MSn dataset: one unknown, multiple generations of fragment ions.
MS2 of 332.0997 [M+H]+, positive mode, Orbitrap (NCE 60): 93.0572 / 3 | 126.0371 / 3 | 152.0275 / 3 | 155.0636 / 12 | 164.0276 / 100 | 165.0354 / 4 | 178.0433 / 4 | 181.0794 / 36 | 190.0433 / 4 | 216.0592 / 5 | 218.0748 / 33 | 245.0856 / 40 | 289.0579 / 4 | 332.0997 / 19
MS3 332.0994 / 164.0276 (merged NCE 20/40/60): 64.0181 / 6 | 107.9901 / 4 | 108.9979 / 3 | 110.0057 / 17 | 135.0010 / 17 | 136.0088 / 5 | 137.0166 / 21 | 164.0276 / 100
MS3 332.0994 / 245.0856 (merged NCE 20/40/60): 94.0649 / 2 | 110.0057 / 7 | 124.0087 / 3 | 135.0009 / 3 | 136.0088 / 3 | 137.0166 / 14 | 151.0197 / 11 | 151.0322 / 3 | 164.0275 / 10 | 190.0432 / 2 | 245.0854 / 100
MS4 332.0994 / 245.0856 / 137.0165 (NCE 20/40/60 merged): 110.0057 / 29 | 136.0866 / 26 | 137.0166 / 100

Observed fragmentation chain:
C15H18N5S2+, minus C8H12N2S gives C7H6N3S+
formula: C15H17N5S2
smiles: CCc1nnc(C2CCN(c3ncnc4ccsc34)CC2)s1
